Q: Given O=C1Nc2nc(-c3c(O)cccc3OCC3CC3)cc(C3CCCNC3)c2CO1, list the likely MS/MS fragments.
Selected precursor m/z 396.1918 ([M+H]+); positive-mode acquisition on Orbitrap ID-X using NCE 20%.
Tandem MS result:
(55.054,23), (298.156,16), (310.155,7), (324.135,37), (342.145,21), (352.202,39), (354.145,12), (396.192,100)
